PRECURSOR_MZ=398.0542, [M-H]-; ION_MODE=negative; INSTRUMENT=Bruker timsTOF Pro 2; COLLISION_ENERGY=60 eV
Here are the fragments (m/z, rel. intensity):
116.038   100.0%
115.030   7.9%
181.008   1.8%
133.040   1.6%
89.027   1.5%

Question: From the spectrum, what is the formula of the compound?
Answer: C15H12F3N5O3S
Question: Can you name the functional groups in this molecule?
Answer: aniline nitrogen, sulfonamide, benzene ring, trifluoromethyl
Question: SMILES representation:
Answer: S(=O)(=O)(Nc1ccccc1OCC(F)(F)F)c1cccc(-n2cnnn2)c1
